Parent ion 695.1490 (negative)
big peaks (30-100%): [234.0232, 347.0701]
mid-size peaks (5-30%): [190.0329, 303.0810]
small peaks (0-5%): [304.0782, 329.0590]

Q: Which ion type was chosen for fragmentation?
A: [2M-H]-
Q: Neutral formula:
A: C16H16N2O5S
Q: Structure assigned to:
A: 4-[2-(4-methoxyphenyl)-1,3-thiazole-4-carbonyl]morpholine-3-carboxylic acid
Q: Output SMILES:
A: COc1ccc(-c2nc(C(=O)N3CCOCC3C(=O)O)cs2)cc1
Q: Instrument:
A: Bruker timsTOF Pro 2
Q: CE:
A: 40 eV
Q: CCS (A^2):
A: 236.7
